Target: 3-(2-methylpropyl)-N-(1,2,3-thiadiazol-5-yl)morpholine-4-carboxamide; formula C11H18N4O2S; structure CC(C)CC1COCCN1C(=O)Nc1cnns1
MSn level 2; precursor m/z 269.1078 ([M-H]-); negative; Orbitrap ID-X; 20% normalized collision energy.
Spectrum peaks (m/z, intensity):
41.9981:27[CNO-] 57.9753:3 70.9831:86 71.9909:3 115.9808:8 138.9968:2 140.0047:3 177.1029:3 198.0953:12 241.1012:63 269.1075:100[C11H17N4O2S-]
